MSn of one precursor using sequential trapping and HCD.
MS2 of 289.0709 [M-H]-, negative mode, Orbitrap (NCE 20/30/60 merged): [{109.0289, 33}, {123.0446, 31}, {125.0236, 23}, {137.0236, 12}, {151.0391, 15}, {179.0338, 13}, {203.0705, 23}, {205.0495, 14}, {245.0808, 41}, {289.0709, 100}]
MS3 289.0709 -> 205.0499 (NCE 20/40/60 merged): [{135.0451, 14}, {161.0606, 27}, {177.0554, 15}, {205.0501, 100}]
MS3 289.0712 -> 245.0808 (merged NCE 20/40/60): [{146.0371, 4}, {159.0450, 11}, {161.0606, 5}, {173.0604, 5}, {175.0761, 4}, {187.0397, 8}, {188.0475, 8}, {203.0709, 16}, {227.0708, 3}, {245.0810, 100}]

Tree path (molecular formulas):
C15H13O6- -(CO2)-> C14H13O4-
Q: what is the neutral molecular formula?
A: C15H14O6
Q: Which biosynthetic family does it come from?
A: Shikimates and Phenylpropanoids > Flavonoids
Q: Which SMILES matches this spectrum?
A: Oc1cc(O)c2c(c1)OC(c1ccc(O)c(O)c1)C(O)C2
